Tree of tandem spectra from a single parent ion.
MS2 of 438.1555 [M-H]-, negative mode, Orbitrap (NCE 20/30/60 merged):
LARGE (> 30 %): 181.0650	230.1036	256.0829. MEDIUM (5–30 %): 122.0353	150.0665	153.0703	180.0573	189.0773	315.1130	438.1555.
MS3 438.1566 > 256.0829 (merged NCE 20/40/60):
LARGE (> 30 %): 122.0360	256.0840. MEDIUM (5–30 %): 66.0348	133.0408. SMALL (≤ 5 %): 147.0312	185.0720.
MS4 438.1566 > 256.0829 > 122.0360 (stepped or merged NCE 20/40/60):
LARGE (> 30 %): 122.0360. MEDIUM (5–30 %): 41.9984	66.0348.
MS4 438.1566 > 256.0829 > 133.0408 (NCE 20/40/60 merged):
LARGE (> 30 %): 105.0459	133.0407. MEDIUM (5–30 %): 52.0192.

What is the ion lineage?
C25H20N5O3- -(C13H10O)-> C12H10N5O2- -(C7H6N2O)-> C5H4N3O-
C25H20N5O3- -(C13H10O)-> C12H10N5O2- -(C5H5N3O)-> C7H5N2O-
Top-ranked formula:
C25H21N5O3
Inferred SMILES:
Cc1cc(NC(=O)C2c3ccccc3Oc3ccccc32)n(-c2nc(=O)c3c([nH]2)CCC3)n1
